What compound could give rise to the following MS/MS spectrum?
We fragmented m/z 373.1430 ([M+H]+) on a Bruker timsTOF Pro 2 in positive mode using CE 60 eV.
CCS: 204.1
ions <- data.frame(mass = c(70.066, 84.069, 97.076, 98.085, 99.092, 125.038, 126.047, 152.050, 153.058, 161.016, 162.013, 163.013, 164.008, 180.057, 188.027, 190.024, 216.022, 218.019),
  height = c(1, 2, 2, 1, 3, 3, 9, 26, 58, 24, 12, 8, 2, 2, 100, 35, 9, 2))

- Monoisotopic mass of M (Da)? 372.1353
- Formula, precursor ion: C19H22ClN4O2+
- If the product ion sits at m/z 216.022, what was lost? C7H15N3O
- Provide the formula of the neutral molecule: C19H21ClN4O2
- Structure, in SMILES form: C(C(=O)NC)N1CCN(C(=O)c2cncc(-c3ccc(Cl)cc3)c2)CC1
